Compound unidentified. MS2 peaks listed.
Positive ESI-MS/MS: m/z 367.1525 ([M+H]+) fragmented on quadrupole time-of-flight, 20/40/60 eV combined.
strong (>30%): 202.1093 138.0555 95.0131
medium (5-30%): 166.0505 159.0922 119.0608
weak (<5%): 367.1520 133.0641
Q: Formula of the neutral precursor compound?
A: C18H18N6O3
Q: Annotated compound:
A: N-[3-(1-cyclopropyl-1H-1,2,3,4-tetrazol-5-yl)phenyl]-2-[(furan-2-yl)formamido]propanamide
Q: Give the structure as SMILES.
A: CC(NC(=O)c1ccco1)C(=O)Nc1cccc(-c2nnnn2C2CC2)c1
